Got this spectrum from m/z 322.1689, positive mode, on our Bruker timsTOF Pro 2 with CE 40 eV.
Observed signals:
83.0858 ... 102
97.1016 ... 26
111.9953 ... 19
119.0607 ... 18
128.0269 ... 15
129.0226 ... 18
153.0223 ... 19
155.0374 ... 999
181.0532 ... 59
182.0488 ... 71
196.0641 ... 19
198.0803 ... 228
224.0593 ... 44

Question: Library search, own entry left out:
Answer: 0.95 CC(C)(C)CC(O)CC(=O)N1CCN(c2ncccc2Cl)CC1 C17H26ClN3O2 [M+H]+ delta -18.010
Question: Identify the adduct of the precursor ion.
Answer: [M+H]+
Question: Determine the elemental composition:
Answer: C17H24ClN3O
Question: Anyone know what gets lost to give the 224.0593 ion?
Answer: C7H14
Question: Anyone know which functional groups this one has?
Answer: amide; pyridine; piperazine; aryl chloride
Question: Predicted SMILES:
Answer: CC(C)(CC(=O)N1CCN(c2ncccc2Cl)CC1)C1CC1
